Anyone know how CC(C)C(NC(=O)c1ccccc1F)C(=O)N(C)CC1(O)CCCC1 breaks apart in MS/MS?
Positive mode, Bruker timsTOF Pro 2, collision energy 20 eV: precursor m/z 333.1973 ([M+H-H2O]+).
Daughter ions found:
81.070, 3; 112.112, 55; 123.024, 4; 194.098, 63; 222.093, 23; 333.198, 100
Ion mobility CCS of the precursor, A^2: 176.3
